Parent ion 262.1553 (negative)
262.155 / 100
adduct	[M-H]-
formula	C14H21N3O2
instrument	Orbitrap ID-X
collision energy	NCE 20/45/60 merged
